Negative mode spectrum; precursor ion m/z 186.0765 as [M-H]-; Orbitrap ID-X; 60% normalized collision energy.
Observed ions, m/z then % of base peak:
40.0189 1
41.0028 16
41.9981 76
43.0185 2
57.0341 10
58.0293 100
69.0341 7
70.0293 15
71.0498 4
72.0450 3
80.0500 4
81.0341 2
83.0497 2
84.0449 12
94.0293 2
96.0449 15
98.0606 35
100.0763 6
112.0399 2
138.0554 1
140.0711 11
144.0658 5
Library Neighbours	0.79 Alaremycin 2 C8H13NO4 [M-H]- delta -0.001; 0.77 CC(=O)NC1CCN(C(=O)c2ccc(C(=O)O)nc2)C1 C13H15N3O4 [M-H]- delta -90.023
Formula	C8H13NO4
Fragments	98.0606 C5H8NO-; 70.0293 C3H4NO-; 58.0293 C2H4NO-; 41.9981 CNO-; 41.0028 C2HO-
Diagnostic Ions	41.9981 = cyanate
Smiles	CC(=O)N1CCCC(O)(C(=O)O)C1
